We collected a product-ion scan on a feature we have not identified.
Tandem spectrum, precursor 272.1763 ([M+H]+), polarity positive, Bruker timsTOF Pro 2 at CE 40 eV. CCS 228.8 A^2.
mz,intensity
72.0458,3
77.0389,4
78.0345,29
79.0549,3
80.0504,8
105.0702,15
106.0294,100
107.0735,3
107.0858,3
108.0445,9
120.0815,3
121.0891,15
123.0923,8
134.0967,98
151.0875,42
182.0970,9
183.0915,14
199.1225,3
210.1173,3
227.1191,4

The [M+H]+ assignment implies a neutral mass of 272.1763 - 1.0073 = 271.1690 Da.
At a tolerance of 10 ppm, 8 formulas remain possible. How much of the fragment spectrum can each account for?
C8H23ClFN7 +1.0 ppm, 70%
C16H21N3O +2.1 ppm, 100%
C13H22FN3O2 -2.1 ppm, 66%
C9H18FN9 +7.8 ppm, 73%
Discriminating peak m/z 106.0294: C16H21N3O explains as C6H4NO+; C9H18FN9 has no candidate.
With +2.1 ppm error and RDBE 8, C16H21N3O fits the fragments better than the alternatives.
Given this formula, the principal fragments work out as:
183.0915 C12H11N2+, loss of C4H11NO
151.0875 C8H11N2O+, loss of C8H11N
134.0967 C9H12N+, loss of C7H10N2O
121.0891 C8H11N+, loss of C8H11N2O
106.0294 C6H4NO+, loss of C10H18N2
105.0702 C8H9+, loss of C8H13N3O
78.0345 C5H4N+, loss of C11H18N2O
Annotated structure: N,N-dimethyl-5-{[methyl(3-methylphenyl)amino]methyl}-1H-pyrrole-2-carboxamide (C16H21N3O), Cc1cccc(N(C)Cc2ccc(C(=O)N(C)C)[nH]2)c1
